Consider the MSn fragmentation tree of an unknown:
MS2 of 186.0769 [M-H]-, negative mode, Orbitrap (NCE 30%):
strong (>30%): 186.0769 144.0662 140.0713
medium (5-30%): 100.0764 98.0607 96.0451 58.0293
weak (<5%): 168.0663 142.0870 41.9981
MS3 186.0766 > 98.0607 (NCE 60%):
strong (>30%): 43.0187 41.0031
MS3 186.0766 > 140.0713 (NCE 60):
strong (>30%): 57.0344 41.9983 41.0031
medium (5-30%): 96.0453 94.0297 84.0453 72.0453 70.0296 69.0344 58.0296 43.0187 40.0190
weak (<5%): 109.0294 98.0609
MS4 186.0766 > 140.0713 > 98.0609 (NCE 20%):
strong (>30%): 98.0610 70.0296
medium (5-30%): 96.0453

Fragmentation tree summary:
C8H12NO4- -(C3H4O3)-> C5H8NO-
C8H12NO4- -(CH2O2)-> C7H10NO2- -(C2H2O)-> C5H8NO-
{"formula": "C8H13NO4", "smiles": "CC(=O)N1CCCC(O)(C(=O)O)C1"}
